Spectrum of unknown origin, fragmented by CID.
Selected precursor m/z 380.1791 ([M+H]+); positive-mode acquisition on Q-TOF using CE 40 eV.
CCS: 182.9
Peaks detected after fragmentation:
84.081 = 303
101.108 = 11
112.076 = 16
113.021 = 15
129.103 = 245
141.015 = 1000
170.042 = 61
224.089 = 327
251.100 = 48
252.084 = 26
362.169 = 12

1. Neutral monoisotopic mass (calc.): 379.1707
2. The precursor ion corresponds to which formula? C19H24F2N3O3+
3. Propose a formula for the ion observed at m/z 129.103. C6H13N2O+
4. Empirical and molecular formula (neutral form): C19H23F2N3O3
5. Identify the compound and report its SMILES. c1(F)ccc(C(=O)N2CCC(C(=O)NC3CCCCNC3=O)CC2)c(F)c1
